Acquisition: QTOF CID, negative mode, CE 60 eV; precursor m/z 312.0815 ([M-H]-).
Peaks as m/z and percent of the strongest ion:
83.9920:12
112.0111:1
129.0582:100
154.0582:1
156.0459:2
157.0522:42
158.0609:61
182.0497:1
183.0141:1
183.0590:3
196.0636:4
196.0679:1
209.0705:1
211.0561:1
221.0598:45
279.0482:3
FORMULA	C16H15N3O2S
GROUPS	amide; benzene ring; pyridine; thiazole
NAME	4-hydroxy-N,8-dimethyl-N-[(1,3-thiazol-2-yl)methyl]quinoline-3-carboxamide
SMILES	Cc1cccc2c(O)c(C(=O)N(C)Cc3nccs3)cnc12
